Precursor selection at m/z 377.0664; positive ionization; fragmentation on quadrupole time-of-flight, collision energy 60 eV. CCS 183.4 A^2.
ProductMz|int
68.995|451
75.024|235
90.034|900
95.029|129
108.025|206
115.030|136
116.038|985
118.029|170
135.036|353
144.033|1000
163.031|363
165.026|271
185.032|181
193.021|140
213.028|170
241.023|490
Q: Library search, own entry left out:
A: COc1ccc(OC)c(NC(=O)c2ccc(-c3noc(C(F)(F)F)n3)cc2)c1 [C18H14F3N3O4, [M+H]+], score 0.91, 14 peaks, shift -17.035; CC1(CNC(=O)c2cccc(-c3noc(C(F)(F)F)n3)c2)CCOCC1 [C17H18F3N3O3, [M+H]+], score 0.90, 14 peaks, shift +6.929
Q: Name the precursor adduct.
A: [M+H]+
Q: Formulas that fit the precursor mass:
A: C10H14F6O8 (-0.4 ppm), C17H8F4N4O2 (+2.1 ppm), C15H14F2O9 (-3.9 ppm), C10H13F5N6S2 (+7.4 ppm), C13H13N8O2PS (-7.6 ppm); 181 CHNOPSFCl formulas within 10 ppm
Q: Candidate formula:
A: C17H8F4N4O2
Q: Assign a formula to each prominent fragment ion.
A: 241.023 C10H4F3N2O2+; 165.026 C8H3F2N2+; 135.036 C7H4FN2+; 90.034 C6H4N+; 68.995 CF3+
Q: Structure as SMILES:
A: N#Cc1c(F)cccc1NC(=O)c1ccc(-c2noc(C(F)(F)F)n2)cc1
